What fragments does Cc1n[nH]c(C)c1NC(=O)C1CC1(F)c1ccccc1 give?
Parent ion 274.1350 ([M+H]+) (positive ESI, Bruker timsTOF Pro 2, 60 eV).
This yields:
115.055,1.00 77.039,0.09 89.039,0.08(C4H6FO+) 133.045,0.08(C9H6F+) 109.045,0.06(C7H6F+) 95.061,0.06 91.055,0.05(C7H7+) 103.055,0.05
CCS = 169.2
